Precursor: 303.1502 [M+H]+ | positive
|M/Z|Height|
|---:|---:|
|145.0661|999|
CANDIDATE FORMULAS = C10H19FN8S (-2.7 ppm), C20H18N2O (+3.3 ppm), C12H22F4N2S (-3.5 ppm), C12H25F2O4P (-9.7 ppm); 32 CHNOPSFCl formulas within 10 ppm
FORMULA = C20H18N2O
FRAGMENTS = 145.0661 C10H9O+
SMILES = N#Cc1cccc(C2(NC(=O)c3ccc4c(c3)CCC4)CC2)c1
INSTRUMENT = Bruker timsTOF Pro 2
COLLISION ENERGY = 20 eV
